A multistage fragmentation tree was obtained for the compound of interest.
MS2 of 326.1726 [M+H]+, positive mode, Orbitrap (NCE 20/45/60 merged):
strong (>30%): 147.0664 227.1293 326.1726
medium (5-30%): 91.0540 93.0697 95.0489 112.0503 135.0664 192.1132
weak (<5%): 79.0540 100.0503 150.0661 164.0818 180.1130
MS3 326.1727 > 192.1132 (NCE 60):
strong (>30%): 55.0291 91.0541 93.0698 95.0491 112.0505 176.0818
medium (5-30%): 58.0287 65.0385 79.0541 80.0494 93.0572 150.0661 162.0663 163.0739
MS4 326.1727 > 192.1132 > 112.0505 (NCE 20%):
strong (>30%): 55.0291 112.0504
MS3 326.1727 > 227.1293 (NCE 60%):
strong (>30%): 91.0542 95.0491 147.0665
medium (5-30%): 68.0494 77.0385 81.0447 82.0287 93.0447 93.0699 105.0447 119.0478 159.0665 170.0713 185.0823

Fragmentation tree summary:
C16H20N7O+ -(C6H6N4)-> C10H14N3O+ -(C6H8)-> C4H6N3O+
C16H20N7O+ -(C3H5N3O)-> C13H15N4+
Q: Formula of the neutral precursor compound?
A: C16H19N7O
Q: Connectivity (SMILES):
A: Cn1c(C2C(C3CC3)CCN2c2ncnn3cccc23)n[nH]c1=O
